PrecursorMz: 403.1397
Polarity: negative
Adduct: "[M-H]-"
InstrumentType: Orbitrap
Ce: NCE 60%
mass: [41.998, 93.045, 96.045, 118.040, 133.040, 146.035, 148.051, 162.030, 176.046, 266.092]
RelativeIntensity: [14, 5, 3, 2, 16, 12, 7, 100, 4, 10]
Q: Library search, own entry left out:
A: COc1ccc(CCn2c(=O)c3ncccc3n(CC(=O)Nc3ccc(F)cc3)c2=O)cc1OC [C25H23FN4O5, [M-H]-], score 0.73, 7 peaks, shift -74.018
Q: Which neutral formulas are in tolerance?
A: C19H26F2O5S (+0.2 ppm), C15H31ClFN2O3PS (+1.0 ppm), C16H27F3O6S (-2.6 ppm), C15H30Cl2N2O6 (-2.8 ppm), C22H20N4O4 (-3.7 ppm); 79 CHNOPSFCl formulas within 5 ppm
Q: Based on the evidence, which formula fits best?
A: C22H20N4O4
Q: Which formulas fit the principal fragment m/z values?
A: 266.092 C15H12N3O2-; 162.030 C7H4N3O2-; 148.051 C7H6N3O-; 146.035 C7H4N3O-; 41.998 CNO-
Q: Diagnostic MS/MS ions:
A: 41.998 = cyanate
Q: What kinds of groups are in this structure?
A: amide, benzene ring, pyridine, furan, pyrimidine
Q: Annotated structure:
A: O=C(Cn1c(=O)n(CCc2ccccc2)c(=O)c2ncccc21)NCc1ccco1
